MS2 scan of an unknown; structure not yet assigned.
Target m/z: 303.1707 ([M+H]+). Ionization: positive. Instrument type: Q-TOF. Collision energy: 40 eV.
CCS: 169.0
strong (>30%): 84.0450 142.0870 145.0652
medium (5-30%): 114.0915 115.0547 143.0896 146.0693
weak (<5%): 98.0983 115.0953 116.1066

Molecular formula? C17H22N2O3
Elucidated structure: Cc1oc2ccccc2c1CNC(=O)N1CC(C)OC(C)C1
Give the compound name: (2R,6S)-2,6-dimethyl-N-[(2-methyl-1-benzofuran-3-yl)methyl]morpholine-4-carboxamide
